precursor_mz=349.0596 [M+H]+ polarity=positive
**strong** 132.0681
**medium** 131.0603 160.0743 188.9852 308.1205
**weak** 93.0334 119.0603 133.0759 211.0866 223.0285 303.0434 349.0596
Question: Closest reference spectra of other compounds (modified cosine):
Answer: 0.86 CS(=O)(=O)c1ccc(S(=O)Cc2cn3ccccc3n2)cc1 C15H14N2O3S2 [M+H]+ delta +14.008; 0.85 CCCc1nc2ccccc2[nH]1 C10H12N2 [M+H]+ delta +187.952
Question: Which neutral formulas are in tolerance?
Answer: C14H12N4O5S (-1.5 ppm), C12H9ClF4N6 (+2.8 ppm), C16H13ClN2O5 (+2.9 ppm), C13H15F2N2O3PS (+4.1 ppm), C7H9F5N8OS (-4.9 ppm); 63 CHNOPSFCl formulas within 5 ppm
Question: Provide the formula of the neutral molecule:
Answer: C14H12N4O5S
Question: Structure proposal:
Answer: Cc1oc(C(=O)O)cc1S(=O)(=O)Nc1ccccc1-n1ccnn1
Question: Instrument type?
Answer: Orbitrap ID-X
Question: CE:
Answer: NCE 20%
